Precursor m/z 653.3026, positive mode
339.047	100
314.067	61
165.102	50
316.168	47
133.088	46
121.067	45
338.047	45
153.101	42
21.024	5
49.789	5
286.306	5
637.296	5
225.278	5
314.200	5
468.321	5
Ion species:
[2M+Na]+
Q: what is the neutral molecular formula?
C17H21N3O3
Structure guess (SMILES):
Cc1ccc(O)c(C(=O)NCC2CCOC2c2ccnn2C)c1
Instrument:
Bruker timsTOF Pro 2
Energy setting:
stepped 20/40/60 eV
CCS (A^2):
247.1
